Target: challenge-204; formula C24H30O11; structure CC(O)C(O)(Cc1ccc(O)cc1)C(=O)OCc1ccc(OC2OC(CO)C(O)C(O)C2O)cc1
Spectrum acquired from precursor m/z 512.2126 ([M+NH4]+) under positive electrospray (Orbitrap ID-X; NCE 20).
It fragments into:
major, >30%: [107.0489 [C7H7O+] / 173.1173]
moderate, 5-30%: [113.0959 / 191.1279]
minor, <5%: [155.1066 [C9H15O2+] / 345.2275]
